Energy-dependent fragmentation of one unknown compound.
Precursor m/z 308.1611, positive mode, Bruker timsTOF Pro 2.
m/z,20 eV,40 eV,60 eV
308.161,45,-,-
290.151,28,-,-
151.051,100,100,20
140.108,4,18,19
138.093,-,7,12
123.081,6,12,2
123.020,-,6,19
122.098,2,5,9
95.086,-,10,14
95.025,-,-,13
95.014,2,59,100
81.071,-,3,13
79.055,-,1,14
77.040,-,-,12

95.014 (C5H3O2+) becomes the base peak at high energy, while 151.051 (C7H7N2O2+) holds that role at low energy.
- Precursor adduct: [M+H]+
- Which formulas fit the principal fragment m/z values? 290.151 C15H20N3O3+, 151.051 C7H7N2O2+, 140.108 C8H14NO+, 138.093 C8H12NO+, 123.081 C8H11O+, 123.020 C5H3N2O2+, 95.086 C7H11+, 95.025 C4H3N2O+
- Which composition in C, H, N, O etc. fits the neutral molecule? C15H21N3O4
- Structure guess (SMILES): C(C)n1nc(C(=O)N2CCCCC2CCC(=O)O)ccc1=O
- Proper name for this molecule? 3-[1-(1-ethyl-6-oxo-1,6-dihydropyridazine-3-carbonyl)piperidin-2-yl]propanoic acid
